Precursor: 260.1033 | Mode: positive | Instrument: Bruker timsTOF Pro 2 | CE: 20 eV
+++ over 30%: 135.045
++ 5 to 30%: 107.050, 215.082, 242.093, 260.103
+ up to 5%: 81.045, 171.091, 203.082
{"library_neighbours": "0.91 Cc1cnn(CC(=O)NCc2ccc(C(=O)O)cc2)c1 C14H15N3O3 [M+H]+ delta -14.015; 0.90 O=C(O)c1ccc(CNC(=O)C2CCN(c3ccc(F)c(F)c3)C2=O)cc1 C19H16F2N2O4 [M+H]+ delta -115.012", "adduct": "[M+H]+", "formula": "C13H13N3O3", "fragments": "242.093 C13H12N3O2+, 135.045 C8H7O2+, 107.050 C7H7O+", "smiles": "O=C(Cn1cccn1)NCc1ccc(C(=O)O)cc1"}
